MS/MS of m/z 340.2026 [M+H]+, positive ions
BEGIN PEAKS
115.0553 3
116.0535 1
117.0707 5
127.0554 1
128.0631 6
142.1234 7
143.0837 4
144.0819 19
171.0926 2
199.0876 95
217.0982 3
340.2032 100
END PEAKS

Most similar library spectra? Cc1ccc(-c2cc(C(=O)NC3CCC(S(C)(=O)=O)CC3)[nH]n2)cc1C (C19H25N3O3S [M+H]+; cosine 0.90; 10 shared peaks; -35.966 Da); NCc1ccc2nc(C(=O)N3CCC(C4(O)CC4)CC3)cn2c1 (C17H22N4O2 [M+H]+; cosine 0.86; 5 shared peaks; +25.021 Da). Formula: C20H25N3O2. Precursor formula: C20H26N3O2+. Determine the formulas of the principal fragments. 199.0876 C12H11N2O+; 142.1234 C8H16NO+. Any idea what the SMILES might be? Cc1ccc(-c2cc(C(=O)N3CCC4(CCCOC4)C3)[nH]n2)cc1C. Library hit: 2-[3-(3,4-dimethylphenyl)-1H-pyrazole-5-carbonyl]-7-oxa-2-azaspiro[4.5]decane. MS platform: Bruker timsTOF Pro 2. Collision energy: stepped 20/40/60 eV. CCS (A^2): 190.1.
